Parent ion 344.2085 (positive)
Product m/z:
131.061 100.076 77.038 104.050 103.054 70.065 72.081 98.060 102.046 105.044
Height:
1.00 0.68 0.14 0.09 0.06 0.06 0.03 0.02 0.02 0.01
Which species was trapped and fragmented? [M+H]+
So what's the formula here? C18H25N5O2
Connectivity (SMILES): O=C(CN1CCOCC1)N1CCN(Cc2cccc3cn[nH]c23)CC1
Instrument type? Bruker timsTOF Pro 2
CE: 60 eV
Collision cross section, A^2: 174.5
